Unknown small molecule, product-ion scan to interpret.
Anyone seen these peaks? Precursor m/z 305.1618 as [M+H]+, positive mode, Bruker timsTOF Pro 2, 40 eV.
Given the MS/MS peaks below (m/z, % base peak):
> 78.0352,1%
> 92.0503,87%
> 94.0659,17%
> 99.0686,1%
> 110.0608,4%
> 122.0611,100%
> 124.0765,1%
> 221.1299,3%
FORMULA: C15H20N4O3
SMILES: COc1ncccc1CN1CCOC(C)C1c1nc(C)no1
